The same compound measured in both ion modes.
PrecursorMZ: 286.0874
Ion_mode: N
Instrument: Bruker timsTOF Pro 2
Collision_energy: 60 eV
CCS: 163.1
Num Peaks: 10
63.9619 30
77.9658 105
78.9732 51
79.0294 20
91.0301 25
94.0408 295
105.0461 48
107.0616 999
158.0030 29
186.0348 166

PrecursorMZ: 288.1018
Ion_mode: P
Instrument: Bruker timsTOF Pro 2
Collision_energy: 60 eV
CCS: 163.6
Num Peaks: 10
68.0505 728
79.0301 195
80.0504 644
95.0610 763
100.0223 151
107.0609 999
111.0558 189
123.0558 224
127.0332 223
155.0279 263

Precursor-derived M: 287.0947 from 286.0874 as [M-H]-; 287.0945 from 288.1018 as [M+H]+.
Which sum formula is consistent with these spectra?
C11H17N3O4S
Peak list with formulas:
from the [M-H]- precursor, 186.0348 C6H8N3O2S-; 107.0616 C6H7N2-; 105.0461 C6H5N2-; 78.9732 HNO2S-; 77.9658 NO2S-
Q: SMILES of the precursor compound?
CC(C)C(NS(=O)(=O)c1cnc2n1CCC2)C(=O)O
What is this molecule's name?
3-methyl-2-{5H,6H,7H-pyrrolo[1,2-a]imidazole-3-sulfonamido}butanoic acid
